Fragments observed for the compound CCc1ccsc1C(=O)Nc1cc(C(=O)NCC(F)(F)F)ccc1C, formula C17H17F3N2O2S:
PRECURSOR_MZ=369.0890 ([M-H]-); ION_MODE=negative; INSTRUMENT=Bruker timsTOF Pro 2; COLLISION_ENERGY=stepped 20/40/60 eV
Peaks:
369.0893 100 C17H16F3N2O2S-
257.0547 82 C11H8F3N2O2-
217.0419 23 C11H6FN2O2-
103.9957 11 C3F2NO-
111.0278 11 C6H7S-
237.0485 11 C11H7F2N2O2-
197.0357 8
124.0022 4 C3HF3NO-
CCS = 185.2
